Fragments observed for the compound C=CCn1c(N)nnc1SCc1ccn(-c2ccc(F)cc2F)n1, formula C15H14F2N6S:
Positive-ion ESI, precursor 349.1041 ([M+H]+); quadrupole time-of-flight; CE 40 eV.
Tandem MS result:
Large (over 30%) at m/z 193.0578.
Medium (5 to 30%) at m/z 153.0390, 166.0468.
Small (up to 5%) at m/z 140.0312, 146.0405, 164.0329, 173.0510.
